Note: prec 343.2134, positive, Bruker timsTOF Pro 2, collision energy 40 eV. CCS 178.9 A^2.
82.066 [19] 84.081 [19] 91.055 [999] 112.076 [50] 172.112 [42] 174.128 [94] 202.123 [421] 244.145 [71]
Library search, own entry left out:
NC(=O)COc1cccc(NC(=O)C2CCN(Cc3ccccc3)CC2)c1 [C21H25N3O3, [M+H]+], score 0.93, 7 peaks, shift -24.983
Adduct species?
[M+H]+
Which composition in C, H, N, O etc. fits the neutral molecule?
C19H26N4O2
Product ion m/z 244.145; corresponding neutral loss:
C5H9NO
Top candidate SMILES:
CC(=O)NC(C)(C)c1noc(C2CCN(Cc3ccccc3)CC2)n1
